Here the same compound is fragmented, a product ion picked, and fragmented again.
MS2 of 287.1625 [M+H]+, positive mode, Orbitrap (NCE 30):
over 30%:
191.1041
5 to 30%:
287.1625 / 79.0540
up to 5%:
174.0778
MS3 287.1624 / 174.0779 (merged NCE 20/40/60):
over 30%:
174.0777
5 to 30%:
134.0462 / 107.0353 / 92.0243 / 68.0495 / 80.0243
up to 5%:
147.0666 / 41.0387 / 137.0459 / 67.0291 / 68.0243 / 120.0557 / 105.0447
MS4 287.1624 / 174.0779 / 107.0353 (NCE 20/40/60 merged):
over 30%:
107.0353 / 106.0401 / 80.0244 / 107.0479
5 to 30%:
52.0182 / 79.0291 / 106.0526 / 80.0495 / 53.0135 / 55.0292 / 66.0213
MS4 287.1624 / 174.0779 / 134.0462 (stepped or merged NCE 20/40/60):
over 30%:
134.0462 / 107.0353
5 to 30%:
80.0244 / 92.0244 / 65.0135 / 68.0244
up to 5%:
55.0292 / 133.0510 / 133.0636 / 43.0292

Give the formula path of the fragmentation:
C14H19N6O+, minus C6H11NO gives C8H8N5+, minus C3H4 gives C5H4N5+
Best-fit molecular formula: C14H18N6O. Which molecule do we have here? abacavir. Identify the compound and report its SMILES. n1cn(C2C=CC(CO)C2)c2nc(N)nc(NC3CC3)c12.
